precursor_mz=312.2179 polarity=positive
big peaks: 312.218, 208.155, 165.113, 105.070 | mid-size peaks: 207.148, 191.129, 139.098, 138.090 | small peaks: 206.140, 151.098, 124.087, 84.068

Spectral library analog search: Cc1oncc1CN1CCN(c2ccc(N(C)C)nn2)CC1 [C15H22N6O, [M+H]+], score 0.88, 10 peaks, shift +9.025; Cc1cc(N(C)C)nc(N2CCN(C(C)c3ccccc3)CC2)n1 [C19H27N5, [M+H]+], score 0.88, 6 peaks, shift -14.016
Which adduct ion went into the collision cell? [M+H]+
Candidate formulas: C10H29N7O2S (+0.9 ppm), C18H25N5 (-1.2 ppm), C15H31F2NOS (+3.8 ppm); 6 CHNOPSFCl formulas within 5 ppm
Which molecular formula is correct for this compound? C18H25N5
Fragment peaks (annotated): 208.155 C10H18N5+, 207.148 C10H17N5+, 165.113 C8H13N4+, 138.090 C6H10N4+, 105.070 C8H9+
Predicted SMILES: CC(c1ccccc1)N1CCN(c2ccc(N(C)C)nn2)CC1
Which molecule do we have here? N,N-dimethyl-6-[4-(1-phenylethyl)piperazin-1-yl]pyridazin-3-amine
Which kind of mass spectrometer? Orbitrap ID-X
Energy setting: NCE 30
